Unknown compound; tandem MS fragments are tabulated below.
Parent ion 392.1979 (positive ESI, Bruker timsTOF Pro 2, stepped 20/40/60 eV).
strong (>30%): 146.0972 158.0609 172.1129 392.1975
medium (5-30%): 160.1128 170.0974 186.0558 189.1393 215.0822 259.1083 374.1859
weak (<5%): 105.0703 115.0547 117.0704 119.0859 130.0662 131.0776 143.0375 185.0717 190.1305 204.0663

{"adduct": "[M+H]+", "neutral_mass": "391.1896", "precursor_ion": "C23H26N3O3+", "fragments": "172.1129 C12H14N+; 158.0609 C10H8NO+; 146.0972 C10H12N+", "formula": "C23H25N3O3", "rdbe": "13", "groups": "amide; alcohol; methoxy; tertiary amine; benzene ring; pyridine", "smiles": "c1(C(=O)NCC(O)CN2CCc3ccccc3C2)ccc2cc(OC)ccc2n1"}
